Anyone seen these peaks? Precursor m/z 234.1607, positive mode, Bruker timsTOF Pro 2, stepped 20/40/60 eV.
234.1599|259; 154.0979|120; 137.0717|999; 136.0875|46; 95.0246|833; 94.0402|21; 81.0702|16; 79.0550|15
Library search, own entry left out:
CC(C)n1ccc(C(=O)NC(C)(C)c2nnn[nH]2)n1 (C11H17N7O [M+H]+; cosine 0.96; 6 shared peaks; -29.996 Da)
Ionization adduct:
[M+H-CH3OH]+
Q: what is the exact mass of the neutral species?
265.1790
What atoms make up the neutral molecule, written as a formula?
C14H23N3O2
functional_groups:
amide, methoxy, pyrazole
What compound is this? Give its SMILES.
COC1(C(C)NC(=O)c2ccn(C(C)C)n2)CCC1
